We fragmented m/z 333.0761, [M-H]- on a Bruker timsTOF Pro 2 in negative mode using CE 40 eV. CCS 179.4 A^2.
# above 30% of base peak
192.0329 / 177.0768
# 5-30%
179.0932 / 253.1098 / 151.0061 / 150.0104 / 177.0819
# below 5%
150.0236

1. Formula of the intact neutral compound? C15H15ClN4O3
2. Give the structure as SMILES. Cc1nc(C(=O)N2CCCC2C(=O)O)nn1-c1ccc(Cl)cc1
